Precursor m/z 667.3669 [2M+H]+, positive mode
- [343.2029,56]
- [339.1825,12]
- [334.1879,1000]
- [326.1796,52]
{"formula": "C16H23N5O3", "instrument": "Bruker timsTOF Pro 2", "collision_energy": "20 eV", "ccs": "241.7"}
